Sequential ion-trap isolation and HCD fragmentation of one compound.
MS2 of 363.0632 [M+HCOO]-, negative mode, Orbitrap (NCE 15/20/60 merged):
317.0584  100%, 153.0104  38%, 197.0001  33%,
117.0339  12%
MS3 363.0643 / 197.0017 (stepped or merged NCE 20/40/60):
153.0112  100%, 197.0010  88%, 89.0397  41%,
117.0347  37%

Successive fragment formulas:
C18H16ClO6-, minus C9H10O3 gives C9H6ClO3-
FORMULA: C17H15ClO4
SMILES: c1c(C=CC(=O)OCCc2cccc(O)c2)ccc(Cl)c1O
